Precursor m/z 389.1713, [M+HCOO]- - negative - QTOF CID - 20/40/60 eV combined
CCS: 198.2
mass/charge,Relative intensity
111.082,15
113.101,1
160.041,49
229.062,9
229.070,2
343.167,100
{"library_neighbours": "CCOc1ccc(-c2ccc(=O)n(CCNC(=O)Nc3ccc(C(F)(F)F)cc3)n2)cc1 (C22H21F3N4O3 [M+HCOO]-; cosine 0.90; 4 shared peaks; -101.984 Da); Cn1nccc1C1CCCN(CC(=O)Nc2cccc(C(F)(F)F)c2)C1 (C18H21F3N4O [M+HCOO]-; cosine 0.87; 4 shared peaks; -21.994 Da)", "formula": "C19H24N2O4", "neutral_losses": "CH2O2 (formic acid from the adduct) to 343.167", "name": "2-methyl-N-{2-[(2-methylcyclohexyl)oxy]ethyl}-1,3-dioxo-2,3-dihydro-1H-isoindole-5-carboxamide", "smiles": "N1(C)C(=O)c2ccc(C(=O)NCCOC3CCCCC3C)cc2C1=O"}
